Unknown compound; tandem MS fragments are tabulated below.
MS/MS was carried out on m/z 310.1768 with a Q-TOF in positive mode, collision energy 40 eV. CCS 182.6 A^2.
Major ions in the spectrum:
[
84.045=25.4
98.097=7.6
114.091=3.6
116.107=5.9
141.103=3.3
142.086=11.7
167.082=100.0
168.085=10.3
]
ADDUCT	[M+H]+
NEUTRAL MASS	309.1689
PRECURSOR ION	C15H24N3O4+
FRAGMENTS	167.082 C8H11N2O2+, 142.086 C7H12NO2+, 84.045 C4H6NO+
FORMULA	C15H23N3O4
RDBE	6
GROUPS	amide; morpholine
SMILES	CC1CN(C(=O)C(=O)Nc2cc(C(C)(C)C)on2)CC(C)O1
